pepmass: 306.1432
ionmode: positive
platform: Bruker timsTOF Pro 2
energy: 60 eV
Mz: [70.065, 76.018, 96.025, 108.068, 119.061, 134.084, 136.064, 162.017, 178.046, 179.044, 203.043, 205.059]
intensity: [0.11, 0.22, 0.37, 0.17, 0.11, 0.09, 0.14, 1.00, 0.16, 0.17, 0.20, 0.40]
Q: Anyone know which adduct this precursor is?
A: [M+H]+
Q: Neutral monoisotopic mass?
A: 305.1351
Q: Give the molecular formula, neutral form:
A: C13H18F3N3O2
Q: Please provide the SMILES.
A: COCCN1CCN(c2ccc(OC(F)(F)F)cn2)CC1
